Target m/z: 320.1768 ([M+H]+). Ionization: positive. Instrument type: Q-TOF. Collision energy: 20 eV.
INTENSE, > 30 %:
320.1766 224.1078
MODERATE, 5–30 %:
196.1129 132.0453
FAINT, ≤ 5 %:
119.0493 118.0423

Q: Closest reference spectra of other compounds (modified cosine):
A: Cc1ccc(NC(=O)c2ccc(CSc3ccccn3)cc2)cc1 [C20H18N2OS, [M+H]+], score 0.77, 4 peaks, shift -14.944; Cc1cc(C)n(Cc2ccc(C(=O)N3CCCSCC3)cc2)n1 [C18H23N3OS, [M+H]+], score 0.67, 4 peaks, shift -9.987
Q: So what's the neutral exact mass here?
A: 319.1685
Q: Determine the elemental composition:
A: C20H21N3O
Q: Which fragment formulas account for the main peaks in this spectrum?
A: 224.1078 C15H14NO+, 196.1129 C14H14N+, 132.0453 C8H6NO+
Q: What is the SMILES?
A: c1c(C)nn(Cc2ccc(C(=O)Nc3cccc(C)c3)cc2)c1C
